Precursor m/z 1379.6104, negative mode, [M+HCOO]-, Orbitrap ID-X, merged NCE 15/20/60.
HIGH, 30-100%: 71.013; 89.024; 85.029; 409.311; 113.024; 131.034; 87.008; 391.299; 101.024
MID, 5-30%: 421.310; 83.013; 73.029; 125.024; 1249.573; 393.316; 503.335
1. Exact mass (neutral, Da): 1334.6143
2. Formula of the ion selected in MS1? C64H99O32-
3. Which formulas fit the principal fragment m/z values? 131.034 C5H7O4-, 113.024 C5H5O3-, 101.024 C4H5O3-, 89.024 C3H5O3-, 87.008 C3H3O3-, 85.029 C4H5O2-, 83.013 C4H3O2-, 71.013 C3H3O2-
4. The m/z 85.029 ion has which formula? C4H5O2-
5. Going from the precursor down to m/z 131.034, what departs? C59H92O28
6. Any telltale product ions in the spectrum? 113.024 = hexuronic-acid or hexose ring fragment
7. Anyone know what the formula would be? C63H98O30
8. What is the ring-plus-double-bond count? 15
9. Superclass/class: Lipids and lipid-like molecules > Prenol lipids > Triterpenoids
10. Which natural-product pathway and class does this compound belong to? Terpenoids / Triterpenoids
11. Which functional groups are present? lactone, alcohol, glycoside
12. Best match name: Tubeimoside II
13. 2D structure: CC1OC2OC3C(OCC(O)C3O)OC(=O)C34CCC(C)(C)CC3C3=CCC5C6(C)CC(O)C(OC7OC(CO)C(O)C(O)C7OC7OCC(OC(=O)CC(C)(O)CC(=O)OC1C(OC1OCC(O)C(O)C1O)C2O)C(O)C7O)C(C)(CO)C6CCC5(C)C3(C)CC4O
